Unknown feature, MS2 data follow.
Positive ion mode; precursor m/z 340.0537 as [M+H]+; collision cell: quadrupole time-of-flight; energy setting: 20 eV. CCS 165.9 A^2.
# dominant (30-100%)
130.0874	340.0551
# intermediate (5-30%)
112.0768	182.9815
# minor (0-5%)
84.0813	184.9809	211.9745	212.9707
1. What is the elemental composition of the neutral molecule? C15H18BrNO3
2. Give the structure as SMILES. O=C(O)C1CCN(C(=O)CCc2ccccc2Br)CC1
